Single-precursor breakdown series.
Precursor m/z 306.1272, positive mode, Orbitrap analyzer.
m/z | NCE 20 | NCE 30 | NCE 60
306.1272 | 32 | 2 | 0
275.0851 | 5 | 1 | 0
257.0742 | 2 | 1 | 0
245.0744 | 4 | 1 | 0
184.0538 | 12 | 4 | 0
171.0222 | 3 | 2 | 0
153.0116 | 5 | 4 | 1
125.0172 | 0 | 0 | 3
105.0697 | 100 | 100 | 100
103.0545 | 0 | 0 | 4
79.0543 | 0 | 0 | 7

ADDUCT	[M+H]+
FRAGMENTS	184.0538 C7H10N3OS+; 105.0697 C8H9+
FORMULA	C15H19N3O2S
SMILES	CNC(=O)Cn1c(CO)cnc1SCc1ccccc1C
